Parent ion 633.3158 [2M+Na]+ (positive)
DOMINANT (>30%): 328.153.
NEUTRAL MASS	305.1627
FORMULA	C17H23NO4
PRECURSOR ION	C34H46N2NaO8+
RDBE	7
INSTRUMENT	Bruker timsTOF Pro 2
COLLISION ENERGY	40 eV
CCS	239.3
